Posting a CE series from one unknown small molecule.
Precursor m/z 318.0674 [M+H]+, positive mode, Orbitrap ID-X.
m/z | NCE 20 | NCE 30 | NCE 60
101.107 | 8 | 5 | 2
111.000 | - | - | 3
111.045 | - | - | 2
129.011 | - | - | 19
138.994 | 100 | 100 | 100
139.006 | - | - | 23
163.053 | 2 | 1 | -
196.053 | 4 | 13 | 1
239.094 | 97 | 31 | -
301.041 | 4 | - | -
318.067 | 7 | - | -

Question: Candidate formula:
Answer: C12H16ClN3O3S
Question: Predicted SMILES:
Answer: NS(=O)(=O)N1CCCN(C(=O)c2ccc(Cl)cc2)CC1
